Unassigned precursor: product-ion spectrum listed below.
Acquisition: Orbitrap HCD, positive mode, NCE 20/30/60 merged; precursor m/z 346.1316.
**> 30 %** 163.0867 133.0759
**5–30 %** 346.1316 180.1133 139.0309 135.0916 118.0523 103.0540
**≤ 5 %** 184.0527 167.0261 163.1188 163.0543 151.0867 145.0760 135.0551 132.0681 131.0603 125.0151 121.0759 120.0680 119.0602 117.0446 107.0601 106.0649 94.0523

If [M+H]+ is correct, the neutral compound is 346.1316 - 1.0073 = 345.1243 Da.
Taking C18H20ClN3O2 from the 28 candidates at 5 ppm (-0.2 ppm error, RDBE 10).
Diagnostic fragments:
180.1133 C9H14N3O+, loss of C9H7ClO
163.0867 C9H11N2O+, loss of C9H10ClNO
145.0760 C9H9N2+, loss of C9H12ClNO2
139.0309 C8H8Cl+, loss of C10H13N3O2
135.0916 C8H11N2+, loss of C10H10ClNO2
135.0551 C7H7N2O+, loss of C11H14ClNO
133.0759 C8H9N2+, loss of C10H12ClNO2
118.0523 C7H6N2+, loss of C11H15ClNO2
103.0540 C8H7+, loss of C10H14ClN3O2
Candidate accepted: O=C(CCc1cccc(Cl)c1)NC1(c2ncccn2)CCOCC1, C18H20ClN3O2.
